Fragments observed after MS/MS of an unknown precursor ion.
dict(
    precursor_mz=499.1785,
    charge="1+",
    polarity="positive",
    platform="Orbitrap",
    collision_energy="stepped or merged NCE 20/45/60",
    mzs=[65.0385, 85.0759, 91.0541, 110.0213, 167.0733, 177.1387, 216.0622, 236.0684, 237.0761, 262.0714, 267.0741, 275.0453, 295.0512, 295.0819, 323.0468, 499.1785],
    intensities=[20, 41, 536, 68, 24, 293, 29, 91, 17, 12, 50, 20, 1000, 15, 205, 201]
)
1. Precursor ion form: [M+H]+
2. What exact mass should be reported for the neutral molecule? 498.1701
3. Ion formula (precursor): C26H26F3N4OS+
4. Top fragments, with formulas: 323.0468 C15H10F3N2OS+; 295.0512 C14H10F3N2S+; 177.1387 C11H17N2+; 91.0541 C7H7+; 85.0759 C4H9N2+
5. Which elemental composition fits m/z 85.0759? C4H9N2+
6. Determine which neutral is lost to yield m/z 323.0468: C11H16N2
7. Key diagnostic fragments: 91.0541 = benzyl/tropylium
8. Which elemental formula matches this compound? C26H25F3N4OS
9. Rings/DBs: 15
10. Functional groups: amide; tertiary amine; thioether; benzene ring; piperazine; pyrimidine; trifluoromethyl
11. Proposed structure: c1ccc2c(c1)CCc1c-2nc(SCC(=O)N2CCN(Cc3ccccc3)CC2)nc1C(F)(F)F
12. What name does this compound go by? 1-(4-benzylpiperazin-1-yl)-2-[[4-(trifluoromethyl)-5,6-dihydrobenzo[h]quinazolin-2-yl]sulfanyl]ethanone
